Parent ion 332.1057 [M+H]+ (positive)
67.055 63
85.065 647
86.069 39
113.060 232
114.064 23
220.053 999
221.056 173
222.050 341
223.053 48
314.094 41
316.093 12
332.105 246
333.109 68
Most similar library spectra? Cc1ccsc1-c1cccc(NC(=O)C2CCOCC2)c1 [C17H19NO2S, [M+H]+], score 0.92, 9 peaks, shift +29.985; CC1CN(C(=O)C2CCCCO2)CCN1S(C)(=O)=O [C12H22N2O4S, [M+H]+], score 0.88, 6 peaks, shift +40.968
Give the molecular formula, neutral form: C18H18ClNO3
Parent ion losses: H2O (water) to 314.094
SMILES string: O=C(Nc1ccccc1Oc1ccccc1Cl)C1CCOCC1
Instrument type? Bruker timsTOF Pro 2
CE: 20 eV
CCS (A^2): 176.6
